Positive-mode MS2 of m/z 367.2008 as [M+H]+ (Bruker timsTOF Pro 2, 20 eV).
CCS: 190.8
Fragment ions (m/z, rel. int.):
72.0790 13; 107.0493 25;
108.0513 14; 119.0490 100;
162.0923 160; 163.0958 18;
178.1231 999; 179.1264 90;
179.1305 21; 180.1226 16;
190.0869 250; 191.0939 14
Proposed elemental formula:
C22H26N2O3
Report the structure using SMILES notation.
Cc1cccc(C(=O)NC(C)C(=O)N2Cc3ccccc3OC(C)(C)C2)c1
What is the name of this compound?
N-[1-(2,2-dimethyl-2,3,4,5-tetrahydro-1,4-benzoxazepin-4-yl)-1-oxopropan-2-yl]-3-methylbenzamide
